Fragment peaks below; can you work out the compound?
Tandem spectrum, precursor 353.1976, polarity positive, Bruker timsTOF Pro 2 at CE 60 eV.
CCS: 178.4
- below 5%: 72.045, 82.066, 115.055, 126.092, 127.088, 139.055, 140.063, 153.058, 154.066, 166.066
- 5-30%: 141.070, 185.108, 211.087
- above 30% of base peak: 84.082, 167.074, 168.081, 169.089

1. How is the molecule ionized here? [M+H]+
2. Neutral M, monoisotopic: 352.1899
3. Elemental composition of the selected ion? C20H25N4O2+
4. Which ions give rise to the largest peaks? 211.087 C13H11N2O+, 185.108 C12H13N2+, 169.089 C12H11N+, 168.081 C12H10N+, 167.074 C12H9N+, 166.066 C12H8N+, 126.092 C7H12NO+, 84.082 C5H10N+
5. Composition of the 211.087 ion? C13H11N2O+
6. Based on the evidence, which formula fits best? C20H24N4O2
7. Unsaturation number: 11
8. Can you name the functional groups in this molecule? amide; urea; benzene ring; pyridine; piperidine
9. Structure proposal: CC(=O)N1CCC(NC(=O)NCc2cccc(-c3cccnc3)c2)CC1
10. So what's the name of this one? 3-(1-acetylpiperidin-4-yl)-1-{[3-(pyridin-3-yl)phenyl]methyl}urea
